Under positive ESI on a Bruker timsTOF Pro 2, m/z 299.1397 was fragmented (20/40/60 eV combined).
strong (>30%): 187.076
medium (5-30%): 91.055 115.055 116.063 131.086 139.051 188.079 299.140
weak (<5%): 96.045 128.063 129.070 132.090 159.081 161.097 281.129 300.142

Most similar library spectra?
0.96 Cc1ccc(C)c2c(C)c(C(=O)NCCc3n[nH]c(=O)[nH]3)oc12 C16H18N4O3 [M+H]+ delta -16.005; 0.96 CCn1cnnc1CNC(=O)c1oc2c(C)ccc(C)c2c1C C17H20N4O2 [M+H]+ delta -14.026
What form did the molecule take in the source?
[M+H]+
Possible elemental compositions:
C17H18N2O3 (+2.3 ppm), C15H20F2N2S (+3.0 ppm), C8H23N6O2PS (-5.6 ppm), C13H24ClFO4 (-7.7 ppm), C12H16F2N6O (-9.9 ppm); 33 CHNOPSFCl formulas within 10 ppm
What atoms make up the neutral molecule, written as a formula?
C17H18N2O3
How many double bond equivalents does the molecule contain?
10
Inferred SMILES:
Cc1ccc(C)c2c(C)c(C(=O)NCCc3ccon3)oc12
